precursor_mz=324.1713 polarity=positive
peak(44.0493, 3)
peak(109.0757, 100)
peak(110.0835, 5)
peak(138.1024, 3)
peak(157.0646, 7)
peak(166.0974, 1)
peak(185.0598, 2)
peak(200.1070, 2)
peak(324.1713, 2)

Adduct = [M+H]+
Neutral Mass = 323.1634
Candidate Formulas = C12H21N9S (-0.1 ppm), C14H24F3N3S (-0.9 ppm), C10H23FN7O2P (+1.7 ppm), C19H21N3O2 (+2.0 ppm), C11H22F5N3O2 (+2.5 ppm); 15 CHNOPSFCl formulas within 5 ppm
Formula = C19H21N3O2
Groups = amide, benzene ring, pyrazole
Smiles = c1(C)nn(C)cc1CN(C)C(=O)COc1ccc2ccccc2c1
Instrument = Orbitrap ID-X
Collision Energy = NCE 30
